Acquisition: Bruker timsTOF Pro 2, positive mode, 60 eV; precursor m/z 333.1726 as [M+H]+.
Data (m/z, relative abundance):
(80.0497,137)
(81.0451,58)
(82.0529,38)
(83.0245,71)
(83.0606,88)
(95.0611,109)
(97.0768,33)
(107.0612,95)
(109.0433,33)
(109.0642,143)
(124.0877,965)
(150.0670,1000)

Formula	C17H21FN4O2
Smiles	COc1cc(F)cc(CNC(=O)Nc2cc(C3CCC3)nn2C)c1
Name	3-(3-cyclobutyl-1-methyl-1H-pyrazol-5-yl)-1-[(3-fluoro-5-methoxyphenyl)methyl]urea
